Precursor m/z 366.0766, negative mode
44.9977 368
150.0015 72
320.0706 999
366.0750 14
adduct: [M+HCOO]-
formula: C14H15N3O4S
precursor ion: C15H16N3O6S-
fragments: 320.0706 C14H14N3O4S-; 150.0015 C7H4NOS-
groups: amide; alcohol; piperidine; thiophene
smiles: NC(=O)C1(O)CCN(C(=O)c2cc(-c3cccs3)on2)CC1
instrument: Orbitrap ID-X
collision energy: 15% (normalized)
